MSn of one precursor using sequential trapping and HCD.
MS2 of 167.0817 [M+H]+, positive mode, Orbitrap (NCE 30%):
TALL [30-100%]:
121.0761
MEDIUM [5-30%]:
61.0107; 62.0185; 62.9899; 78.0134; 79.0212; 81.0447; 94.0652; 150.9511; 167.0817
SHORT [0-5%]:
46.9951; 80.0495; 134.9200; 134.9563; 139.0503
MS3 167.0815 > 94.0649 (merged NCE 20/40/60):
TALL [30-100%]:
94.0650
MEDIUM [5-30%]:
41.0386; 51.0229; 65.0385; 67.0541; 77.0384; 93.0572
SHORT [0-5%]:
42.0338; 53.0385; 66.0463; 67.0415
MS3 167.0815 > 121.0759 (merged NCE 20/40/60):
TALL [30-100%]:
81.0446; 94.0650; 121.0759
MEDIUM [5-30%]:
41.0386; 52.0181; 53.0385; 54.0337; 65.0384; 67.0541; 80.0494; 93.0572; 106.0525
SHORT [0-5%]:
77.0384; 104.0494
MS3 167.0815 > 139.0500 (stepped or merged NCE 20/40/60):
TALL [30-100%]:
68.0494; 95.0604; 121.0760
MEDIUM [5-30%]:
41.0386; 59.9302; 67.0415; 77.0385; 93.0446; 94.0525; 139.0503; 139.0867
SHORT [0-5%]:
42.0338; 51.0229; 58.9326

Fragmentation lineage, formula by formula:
C8H11N2O2+ -(CH2O2)-> C7H9N2+
C8H11N2O2+ -(C2H4)-> C6H7N2O2+
formula	C8H10N2O2
smiles	O=C(O)Cn1ccc(C2CC2)n1
